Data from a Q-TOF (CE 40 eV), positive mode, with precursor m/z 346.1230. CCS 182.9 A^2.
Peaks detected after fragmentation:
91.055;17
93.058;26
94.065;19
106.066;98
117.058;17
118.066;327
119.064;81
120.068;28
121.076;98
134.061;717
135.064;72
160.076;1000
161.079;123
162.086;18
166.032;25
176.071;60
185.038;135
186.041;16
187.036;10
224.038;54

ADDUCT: [M+H]+
NEUTRAL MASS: 345.1147
PRECURSOR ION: C17H20N3O3S+
FRAGMENTS: 160.076 C10H10NO+; 134.061 C8H8NO+; 118.066 C8H8N+
FORMULA: C17H19N3O3S
RDBE: 10
GROUPS: amide, sulfonamide, benzene ring, pyridine
SMILES: CC(=O)N1CCc2cc(S(=O)(=O)NCCc3ccccn3)ccc21
